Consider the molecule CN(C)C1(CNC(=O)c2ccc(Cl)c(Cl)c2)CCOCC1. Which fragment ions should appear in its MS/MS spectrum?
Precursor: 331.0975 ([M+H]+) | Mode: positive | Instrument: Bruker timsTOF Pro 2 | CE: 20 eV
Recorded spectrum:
97.0658 | 12; 172.9561 | 10; 189.9825 | 3; 256.0293 | 18; 268.0295 | 3; 286.0400 | 100; 331.0984 | 85
